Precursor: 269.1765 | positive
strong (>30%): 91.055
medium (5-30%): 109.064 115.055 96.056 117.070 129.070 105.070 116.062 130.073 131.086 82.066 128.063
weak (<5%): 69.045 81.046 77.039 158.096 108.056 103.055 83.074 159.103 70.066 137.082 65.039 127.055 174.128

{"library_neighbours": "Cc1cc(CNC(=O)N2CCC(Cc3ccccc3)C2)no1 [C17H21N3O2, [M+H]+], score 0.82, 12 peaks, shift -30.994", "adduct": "[M+H]+", "candidate_formulas": "C16H20N4 (+1.6 ppm), C8H24N6O2S (+4.0 ppm), C15H25ClN2 (-5.2 ppm), C15H24O4 (+6.6 ppm), C10H22F2N4O2 (-6.9 ppm); 11 CHNOPSFCl formulas within 10 ppm", "formula": "C16H20N4", "fragments": "129.070 C10H9+; 117.070 C9H9+; 116.062 C9H8+; 115.055 C9H7+; 109.064 C5H7N3+; 105.070 C8H9+; 96.056 C4H6N3+; 91.055 C7H7+", "diagnostic_ions": "91.055 = benzyl/tropylium", "smiles": "c1cnc(CN2CCCC(c3ccccc3)C2)nc1N", "name": "2-[(3-phenylpiperidin-1-yl)methyl]pyrimidin-4-amine", "instrument": "Bruker timsTOF Pro 2", "collision_energy": "60 eV", "ccs": "166.8"}
